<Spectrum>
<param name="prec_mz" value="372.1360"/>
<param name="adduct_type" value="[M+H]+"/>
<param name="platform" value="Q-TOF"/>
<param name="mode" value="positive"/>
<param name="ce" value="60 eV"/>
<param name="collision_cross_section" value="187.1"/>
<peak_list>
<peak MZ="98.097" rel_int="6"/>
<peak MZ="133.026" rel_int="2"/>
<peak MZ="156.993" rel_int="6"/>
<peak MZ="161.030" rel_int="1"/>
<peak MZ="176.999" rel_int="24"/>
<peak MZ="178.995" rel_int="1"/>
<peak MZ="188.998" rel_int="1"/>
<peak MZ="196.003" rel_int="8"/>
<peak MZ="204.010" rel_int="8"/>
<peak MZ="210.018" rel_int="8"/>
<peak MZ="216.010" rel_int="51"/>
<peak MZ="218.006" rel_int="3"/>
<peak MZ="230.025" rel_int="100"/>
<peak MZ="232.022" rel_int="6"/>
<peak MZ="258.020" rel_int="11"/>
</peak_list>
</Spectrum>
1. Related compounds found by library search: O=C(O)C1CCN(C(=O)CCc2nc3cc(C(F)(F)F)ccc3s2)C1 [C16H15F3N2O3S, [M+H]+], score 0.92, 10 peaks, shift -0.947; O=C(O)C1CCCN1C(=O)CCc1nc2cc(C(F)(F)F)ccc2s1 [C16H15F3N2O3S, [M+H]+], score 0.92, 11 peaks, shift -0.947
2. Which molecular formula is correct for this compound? C17H20F3N3OS
3. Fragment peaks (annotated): 258.020 C11H7F3NOS+; 230.025 C10H7F3NS+; 216.010 C9H5F3NS+; 210.018 C10H6F2NS+; 196.003 C9H4F2NS+
4. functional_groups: amide, primary amine, benzene ring, piperidine, thiazole, trifluoromethyl
5. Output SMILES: CC1CC(N)CCN1C(=O)CCc1nc2cc(C(F)(F)F)ccc2s1
